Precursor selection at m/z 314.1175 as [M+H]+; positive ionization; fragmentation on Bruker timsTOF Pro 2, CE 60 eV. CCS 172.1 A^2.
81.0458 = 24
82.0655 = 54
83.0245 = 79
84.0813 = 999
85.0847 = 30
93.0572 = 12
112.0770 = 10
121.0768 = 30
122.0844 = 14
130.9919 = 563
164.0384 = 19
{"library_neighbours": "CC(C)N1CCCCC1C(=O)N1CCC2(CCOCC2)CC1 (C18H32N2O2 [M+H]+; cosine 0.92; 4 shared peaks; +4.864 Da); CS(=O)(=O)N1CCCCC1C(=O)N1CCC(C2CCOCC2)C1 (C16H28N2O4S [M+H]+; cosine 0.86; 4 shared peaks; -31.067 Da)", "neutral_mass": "313.1096", "candidate_formulas": "C13H19N3O4S (+1.9 ppm), C14H15N7S (-2.4 ppm), C10H21Cl2N5O2 (+9.6 ppm); 46 CHNOPSFCl formulas within 10 ppm", "formula": "C13H19N3O4S", "fragments": "130.9919 C3H3N2O2S+; 121.0768 C7H9N2+; 84.0813 C5H10N+; 82.0655 C5H8N+", "smiles": "CC1(C(=O)O)CCCN1S(=O)(=O)c1cnn(C2CCC2)c1"}
